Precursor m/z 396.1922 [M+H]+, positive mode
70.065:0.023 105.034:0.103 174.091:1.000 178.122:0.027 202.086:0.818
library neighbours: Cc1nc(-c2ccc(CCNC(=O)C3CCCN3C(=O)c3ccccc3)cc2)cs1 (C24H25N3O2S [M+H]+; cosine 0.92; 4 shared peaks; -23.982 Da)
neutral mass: 395.1845
formula: C22H25N3O4
precursor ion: C22H26N3O4+
fragments: 202.086 C12H12NO2+; 174.091 C11H12NO+; 105.034 C7H5O+
diagnostic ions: 105.034 = benzoyl, 70.065 = pyrrolinium (proline/pyrrolidine immonium)
smiles: O=C(NC1CCN(C(=O)c2ccoc2)CC1)C1CCCN1C(=O)c1ccccc1
instrument: Orbitrap ID-X
collision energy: NCE 20
